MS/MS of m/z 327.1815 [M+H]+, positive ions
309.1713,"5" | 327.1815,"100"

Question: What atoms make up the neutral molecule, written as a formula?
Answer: C18H22N4O2
Question: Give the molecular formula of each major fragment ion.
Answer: 309.1713 C18H21N4O+
Question: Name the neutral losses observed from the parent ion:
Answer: H2O (water) to 309.1713
Question: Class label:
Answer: Organoheterocyclic compounds / Azaspirodecane derivatives
Question: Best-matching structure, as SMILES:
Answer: Cc1cccc(-c2nnc(C)c(N3CCC4(CC3)OCCO4)n2)c1
Question: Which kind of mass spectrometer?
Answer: Orbitrap ID-X
Question: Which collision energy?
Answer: NCE 20
